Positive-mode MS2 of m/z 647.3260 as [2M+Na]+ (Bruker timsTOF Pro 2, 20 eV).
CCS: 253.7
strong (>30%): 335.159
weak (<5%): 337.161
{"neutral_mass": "312.1699", "formula": "C16H20N6O"}
